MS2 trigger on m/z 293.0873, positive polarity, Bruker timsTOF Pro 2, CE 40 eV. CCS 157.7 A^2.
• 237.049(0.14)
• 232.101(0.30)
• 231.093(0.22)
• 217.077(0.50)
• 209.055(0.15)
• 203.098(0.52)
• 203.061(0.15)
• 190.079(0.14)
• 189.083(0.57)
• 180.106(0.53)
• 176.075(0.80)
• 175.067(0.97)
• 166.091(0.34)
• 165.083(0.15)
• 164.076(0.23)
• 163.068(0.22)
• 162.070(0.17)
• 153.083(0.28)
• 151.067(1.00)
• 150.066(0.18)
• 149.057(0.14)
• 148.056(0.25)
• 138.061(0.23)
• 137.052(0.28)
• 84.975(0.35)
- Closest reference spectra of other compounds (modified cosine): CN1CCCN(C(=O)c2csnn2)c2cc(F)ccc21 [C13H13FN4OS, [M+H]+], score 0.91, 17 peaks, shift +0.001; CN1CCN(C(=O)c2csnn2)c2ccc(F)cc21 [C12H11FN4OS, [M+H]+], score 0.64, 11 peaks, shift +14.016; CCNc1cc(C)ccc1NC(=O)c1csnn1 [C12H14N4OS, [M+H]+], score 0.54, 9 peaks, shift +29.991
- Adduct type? [M+H]+
- Possible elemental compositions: C10H14F2N4O2S (-1.8 ppm), C13H13FN4OS (+2.1 ppm), C10H17N2O6P (-8.2 ppm), C11H17ClN2O5 (-8.8 ppm); 46 CHNOPSFCl formulas within 10 ppm
- What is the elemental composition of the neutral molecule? C13H13FN4OS
- Major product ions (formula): 176.075 C10H9FN2+; 175.067 C10H8FN2+; 151.067 C8H8FN2+
- Structure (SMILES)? n1nc(C(=O)N2CCCN(C)c3cc(F)ccc32)cs1
